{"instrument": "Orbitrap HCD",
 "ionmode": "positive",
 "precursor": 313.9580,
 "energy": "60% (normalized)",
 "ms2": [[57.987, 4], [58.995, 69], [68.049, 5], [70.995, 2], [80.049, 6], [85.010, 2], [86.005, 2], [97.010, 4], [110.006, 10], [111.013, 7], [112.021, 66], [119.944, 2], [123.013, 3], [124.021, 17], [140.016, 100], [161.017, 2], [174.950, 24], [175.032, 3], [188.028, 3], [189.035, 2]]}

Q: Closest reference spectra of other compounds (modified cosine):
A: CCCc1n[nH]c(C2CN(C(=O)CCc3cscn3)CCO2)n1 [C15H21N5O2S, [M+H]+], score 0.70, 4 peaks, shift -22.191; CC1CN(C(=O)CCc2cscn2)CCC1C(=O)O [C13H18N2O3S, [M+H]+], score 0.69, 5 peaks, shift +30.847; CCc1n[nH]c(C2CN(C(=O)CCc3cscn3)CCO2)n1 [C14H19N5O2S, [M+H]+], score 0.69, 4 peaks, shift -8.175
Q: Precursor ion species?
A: [M+H]+
Q: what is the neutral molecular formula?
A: C10H8BrN3O2S
Q: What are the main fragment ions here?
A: 188.028 C9H6N3S+; 174.950 C4H4BrN2O+; 140.016 C6H6NOS+; 124.021 C6H6NS+; 123.013 C6H5NS+; 112.021 C5H6NS+; 111.013 C5H5NS+; 110.006 C5H4NS+
Q: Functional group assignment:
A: thiazole; pyrimidine; aryl bromide
Q: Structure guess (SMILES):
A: Brc1cnc(OC2(c3nccs3)COC2)nc1
